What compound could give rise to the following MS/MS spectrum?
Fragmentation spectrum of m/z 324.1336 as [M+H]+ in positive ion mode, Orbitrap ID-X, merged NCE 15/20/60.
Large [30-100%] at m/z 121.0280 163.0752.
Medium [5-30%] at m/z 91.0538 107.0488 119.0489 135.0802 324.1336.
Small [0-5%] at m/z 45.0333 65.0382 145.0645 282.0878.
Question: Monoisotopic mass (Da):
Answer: 323.1270
Question: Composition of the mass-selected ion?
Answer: C18H18N3O3+
Question: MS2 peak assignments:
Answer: 163.0752 C10H11O2+; 121.0280 C7H5O2+; 107.0488 C7H7O+
Question: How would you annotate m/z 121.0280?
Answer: C7H5O2+
Question: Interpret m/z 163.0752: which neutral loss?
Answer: C8H7N3O
Question: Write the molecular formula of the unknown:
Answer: C18H17N3O3
Question: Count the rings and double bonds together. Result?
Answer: 12
Question: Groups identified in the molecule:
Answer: amide, benzene ring
Question: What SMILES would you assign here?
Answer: CCCOc1ccccc1C(=O)Nc1nonc1-c1ccccc1
